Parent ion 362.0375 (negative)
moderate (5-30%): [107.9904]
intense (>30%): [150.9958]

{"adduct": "[M-H]-", "candidate_formulas": "C13H8F2N7O2P (+0.7 ppm), C16H14ClN3O3S (+0.9 ppm), C9H5F4N9O3 (-1.0 ppm), C10H14F4N3O3PS (+5.0 ppm); 70 CHNOPSFCl formulas within 5 ppm", "formula": "C16H14ClN3O3S", "fragments": "150.9958 C8H4ClO-", "groups": "amide; methoxy; benzene ring; thiophene; pyrimidine; aryl chloride", "smiles": "COc1cc(Cl)ccc1C(=O)NCCn1cnc2ccsc2c1=O", "instrument": "Orbitrap ID-X", "collision_energy": "merged NCE 15/20/60"}
